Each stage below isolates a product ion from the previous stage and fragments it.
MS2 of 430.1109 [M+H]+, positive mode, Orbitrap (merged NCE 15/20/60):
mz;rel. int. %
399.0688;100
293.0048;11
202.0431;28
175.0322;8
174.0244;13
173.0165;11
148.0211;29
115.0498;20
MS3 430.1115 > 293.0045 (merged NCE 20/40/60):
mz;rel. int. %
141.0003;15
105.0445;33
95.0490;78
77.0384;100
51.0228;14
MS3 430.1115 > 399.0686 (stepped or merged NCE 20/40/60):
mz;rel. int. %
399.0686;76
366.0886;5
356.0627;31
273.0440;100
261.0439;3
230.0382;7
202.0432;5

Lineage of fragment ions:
C18H20N7O2S2+ -(CH5N)-> C17H15N6O2S2+
FORMULA: C18H19N7O2S2
SMILES: CNC(=O)NC(=O)CSc1nnc(CSc2ccc(C)nn2)n1-c1ccccc1
